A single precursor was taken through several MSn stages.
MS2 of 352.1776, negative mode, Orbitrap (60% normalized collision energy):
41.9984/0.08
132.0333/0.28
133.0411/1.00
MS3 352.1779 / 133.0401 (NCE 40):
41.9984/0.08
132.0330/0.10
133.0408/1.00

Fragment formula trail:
C19H22N5O2-, minus C12H17N3O gives C7H5N2O-
Question: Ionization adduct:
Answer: [M-H]-
Question: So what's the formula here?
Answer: C19H23N5O2
Question: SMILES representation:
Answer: CCn1nc(C)cc1C(=O)N1CCC(n2c(=O)[nH]c3ccccc32)CC1
